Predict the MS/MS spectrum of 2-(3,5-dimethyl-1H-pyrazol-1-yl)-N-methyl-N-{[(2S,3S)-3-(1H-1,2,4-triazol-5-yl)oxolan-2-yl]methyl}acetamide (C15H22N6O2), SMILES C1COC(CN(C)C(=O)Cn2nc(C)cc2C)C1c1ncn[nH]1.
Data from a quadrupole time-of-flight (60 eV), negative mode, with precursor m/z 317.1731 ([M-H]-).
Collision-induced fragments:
m_z = 94.041; rel_int = 78 | m_z = 95.049; rel_int = 14 | m_z = 107.049; rel_int = 40 | m_z = 108.057; rel_int = 100 | m_z = 120.057; rel_int = 38 | m_z = 121.052; rel_int = 26 | m_z = 121.064; rel_int = 28 | m_z = 135.068; rel_int = 19 | m_z = 151.099; rel_int = 18 | m_z = 163.099; rel_int = 16 | m_z = 179.094; rel_int = 8 | m_z = 181.110; rel_int = 45
